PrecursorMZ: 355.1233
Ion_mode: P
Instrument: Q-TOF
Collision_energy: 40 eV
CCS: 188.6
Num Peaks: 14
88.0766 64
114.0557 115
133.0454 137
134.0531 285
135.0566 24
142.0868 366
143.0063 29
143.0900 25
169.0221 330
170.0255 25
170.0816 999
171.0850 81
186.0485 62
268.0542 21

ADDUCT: [M+H]+
FORMULA: C17H20ClFN2O3
SMILES: O=C(CCC(=O)N1CCOCC1)NC1CC1c1c(F)cccc1Cl
